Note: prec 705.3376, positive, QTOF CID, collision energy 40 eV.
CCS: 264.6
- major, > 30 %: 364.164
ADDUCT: [2M+Na]+
FORMULA: C19H23N3O3
FRAGMENTS: 364.164 C19H23N3NaO3+
